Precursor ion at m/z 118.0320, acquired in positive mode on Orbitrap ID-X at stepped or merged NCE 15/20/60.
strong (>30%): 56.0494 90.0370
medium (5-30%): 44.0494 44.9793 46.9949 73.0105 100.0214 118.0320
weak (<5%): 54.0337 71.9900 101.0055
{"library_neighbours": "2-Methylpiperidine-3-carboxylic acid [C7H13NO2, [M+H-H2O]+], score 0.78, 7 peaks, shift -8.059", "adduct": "[M+H]+", "neutral_mass": "117.0248", "formula": "C4H7NOS", "fragments": "90.0370 C3H8NS+; 56.0494 C3H6N+; 46.9949 CH3S+; 44.9793 CHS+; 44.0494 C2H6N+", "class": "Organic acids and derivatives > Carboxylic acids and derivatives > Amino acids, peptides, and analogues", "groups": "primary amine; thioether", "smiles": "NC1CCSC1=O", "name": "Homocysteine thiolactone", "reported_from": "Homo sapiens"}
